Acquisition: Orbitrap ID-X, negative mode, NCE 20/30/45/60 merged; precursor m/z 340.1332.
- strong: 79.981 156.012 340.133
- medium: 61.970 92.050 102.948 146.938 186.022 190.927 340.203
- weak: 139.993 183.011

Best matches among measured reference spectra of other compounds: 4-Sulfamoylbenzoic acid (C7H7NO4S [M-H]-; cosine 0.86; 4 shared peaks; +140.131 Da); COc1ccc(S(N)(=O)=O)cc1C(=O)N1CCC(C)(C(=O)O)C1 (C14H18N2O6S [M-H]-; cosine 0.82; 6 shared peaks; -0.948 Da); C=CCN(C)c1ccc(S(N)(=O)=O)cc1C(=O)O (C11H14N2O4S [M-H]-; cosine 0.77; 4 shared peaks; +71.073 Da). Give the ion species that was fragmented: [M-H]-. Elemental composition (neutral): C15H23N3O4S. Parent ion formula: C15H22N3O4S-. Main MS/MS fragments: 186.022 C7H8NO3S-, 183.011 C8H7O3S-, 156.012 C6H6NO2S-, 92.050 C6H6N-, 79.981 H2NO2S-, 61.970 NOS-. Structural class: Benzenoids > Benzene and substituted derivatives > Benzenesulfonamides. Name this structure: Levosulpiride. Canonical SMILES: CCN1CCCC1CNC(=O)c1cc(S(N)(=O)=O)ccc1OC.
